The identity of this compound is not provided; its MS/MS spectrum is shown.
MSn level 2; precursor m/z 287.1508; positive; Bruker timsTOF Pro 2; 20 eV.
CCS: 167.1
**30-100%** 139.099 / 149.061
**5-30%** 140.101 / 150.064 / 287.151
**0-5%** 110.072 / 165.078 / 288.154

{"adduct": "[M+H]+", "formula": "C15H18N4O2", "smiles": "Cc1ccc(C(=O)N2CCC(c3nnc[nH]3)C2)c(O)c1C"}
